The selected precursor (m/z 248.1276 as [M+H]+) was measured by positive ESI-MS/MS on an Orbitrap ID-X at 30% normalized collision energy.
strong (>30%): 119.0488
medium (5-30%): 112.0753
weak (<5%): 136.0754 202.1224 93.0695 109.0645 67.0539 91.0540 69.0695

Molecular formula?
C14H17NO3
Which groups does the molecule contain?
carboxylic acid; amide; benzene ring
Annotation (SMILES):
Cc1cccc(C(=O)NC2CCC(C(=O)O)C2)c1
